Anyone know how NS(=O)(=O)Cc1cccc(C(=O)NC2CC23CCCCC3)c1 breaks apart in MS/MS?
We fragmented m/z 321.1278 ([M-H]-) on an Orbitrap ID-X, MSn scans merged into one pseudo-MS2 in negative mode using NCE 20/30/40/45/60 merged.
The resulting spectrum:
61.970, 0.08 <NOS-> / 63.962, 0.08 <O2S-> / 64.970, 0.06 <HO2S-> / 78.973, 0.78 <HNO2S-> / 79.957, 0.57 <O3S-> / 93.960, 0.55 / 150.092, 0.02 <C9H12NO-> / 257.166, 0.02 / 303.117, 0.04 <C16H19N2O2S-> / 321.128, 1.00 <C16H21N2O3S->
